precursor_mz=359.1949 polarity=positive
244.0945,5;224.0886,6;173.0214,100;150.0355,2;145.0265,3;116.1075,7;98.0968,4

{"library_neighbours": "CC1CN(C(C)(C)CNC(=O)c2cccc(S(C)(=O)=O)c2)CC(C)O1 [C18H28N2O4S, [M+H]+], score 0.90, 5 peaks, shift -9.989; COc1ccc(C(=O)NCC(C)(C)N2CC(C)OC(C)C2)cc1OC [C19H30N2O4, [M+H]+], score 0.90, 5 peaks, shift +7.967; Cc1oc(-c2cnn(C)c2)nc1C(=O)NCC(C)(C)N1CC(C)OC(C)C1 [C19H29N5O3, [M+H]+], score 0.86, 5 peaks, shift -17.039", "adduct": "[M+H]+", "formula": "C18H25F3N2O2", "fragments": "244.0945 C12H13F3NO+, 224.0886 C12H12F2NO+, 173.0214 C8H4F3O+, 116.1075 C6H14NO+, 98.0968 C6H12N+", "groups": "amide; tertiary amine; benzene ring; morpholine; trifluoromethyl", "smiles": "N(CC(C)(C)N1CC(C)OC(C)C1)C(=O)c1ccccc1C(F)(F)F", "instrument": "Bruker timsTOF Pro 2", "collision_energy": "40 eV", "ccs": "178.8"}
